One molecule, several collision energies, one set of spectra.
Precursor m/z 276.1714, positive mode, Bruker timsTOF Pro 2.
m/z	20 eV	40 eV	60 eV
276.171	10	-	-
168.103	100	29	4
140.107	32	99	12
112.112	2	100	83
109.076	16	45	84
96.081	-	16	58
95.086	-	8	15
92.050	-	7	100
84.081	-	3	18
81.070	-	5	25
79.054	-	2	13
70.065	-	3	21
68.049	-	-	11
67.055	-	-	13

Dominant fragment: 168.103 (C9H14NO2+) at low energy, 92.050 (C6H6N+) at high energy.
{"adduct": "[M+H]+", "fragments": "168.103 C9H14NO2+; 140.107 C8H14NO+; 112.112 C7H14N+; 109.076 C6H9N2+; 96.081 C6H10N+; 95.086 C7H11+; 92.050 C6H6N+; 84.081 C5H10N+", "formula": "C15H21N3O2", "smiles": "Cc1cccc(NC(=O)CN2CCCCCCC2=O)n1"}
